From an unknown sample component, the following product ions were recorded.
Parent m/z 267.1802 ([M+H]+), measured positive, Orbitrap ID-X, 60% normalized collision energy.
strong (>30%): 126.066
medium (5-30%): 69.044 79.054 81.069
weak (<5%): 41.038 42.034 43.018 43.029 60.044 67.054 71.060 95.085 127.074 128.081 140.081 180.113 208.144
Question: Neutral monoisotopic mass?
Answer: 266.1743
Question: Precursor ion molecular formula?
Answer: C13H23N4O2+
Question: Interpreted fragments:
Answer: 208.144 C11H18N3O+; 128.081 C5H10N3O+; 126.066 C5H8N3O+; 81.069 C6H9+; 79.054 C6H7+; 60.044 C2H6NO+
Question: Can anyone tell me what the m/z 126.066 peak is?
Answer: C5H8N3O+
Question: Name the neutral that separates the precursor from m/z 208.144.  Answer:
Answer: C2H5NO
Question: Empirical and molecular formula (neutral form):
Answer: C13H22N4O2
Question: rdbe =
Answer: 5
Question: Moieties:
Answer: amide
Question: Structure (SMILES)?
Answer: CC(=O)NC1CCCCC1Cc1nn(C)c(=O)n1C
